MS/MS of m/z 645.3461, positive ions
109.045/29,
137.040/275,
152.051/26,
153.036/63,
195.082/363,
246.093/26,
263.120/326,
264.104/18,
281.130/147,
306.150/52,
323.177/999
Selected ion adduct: [2M+H]+. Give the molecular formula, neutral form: C17H23FN2O3. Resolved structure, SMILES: CC(C)OCc1cc(C(=O)NC2CCC(=O)NC2C)ccc1F. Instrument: Bruker timsTOF Pro 2. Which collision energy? stepped 20/40/60 eV. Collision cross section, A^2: 233.9.
